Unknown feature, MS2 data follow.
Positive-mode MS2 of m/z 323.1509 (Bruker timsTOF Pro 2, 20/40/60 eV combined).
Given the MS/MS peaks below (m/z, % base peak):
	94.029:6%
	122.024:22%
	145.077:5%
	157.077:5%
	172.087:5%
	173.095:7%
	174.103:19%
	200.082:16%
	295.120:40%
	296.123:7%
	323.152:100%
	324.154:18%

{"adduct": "[M+H]+", "neutral_mass": "322.1430", "precursor_ion": "C18H19N4O2+", "fragments": "295.120 C16H15N4O2+; 200.082 C11H10N3O+; 174.103 C10H12N3+; 122.024 C6H4NO2+; 94.029 C5H4NO+", "neutral_losses": "C2H4 (ethylene) to 295.120", "formula": "C18H18N4O2", "rdbe": "12", "groups": "amide, benzene ring, pyridine, imidazole", "smiles": "CCOc1ccc(C(=O)Nc2cccc(-c3nccn3C)c2)cn1"}
